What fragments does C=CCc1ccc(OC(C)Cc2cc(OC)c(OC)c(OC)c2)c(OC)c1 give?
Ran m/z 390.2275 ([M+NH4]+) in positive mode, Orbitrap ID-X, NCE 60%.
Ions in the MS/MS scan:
107.0493 Th / 19 C7H7O+
121.0650 Th / 22 C8H9O+
135.0807 Th / 24 C9H11O+
147.0444 Th / 39 C9H7O2+
147.0807 Th / 26 C10H11O+
151.0757 Th / 46 C9H11O2+
153.0549 Th / 38 C8H9O3+
162.0679 Th / 23 C10H10O2+
163.0757 Th / 66 C10H11O2+
165.0551 Th / 31 C9H9O3+
166.0629 Th / 41 C9H10O3+
168.0785 Th / 43 C9H12O3+
178.0994 Th / 100 C11H14O2+
179.0708 Th / 72 C10H11O3+
181.0864 Th / 100 C10H13O3+
194.0943 Th / 80 C11H14O3+
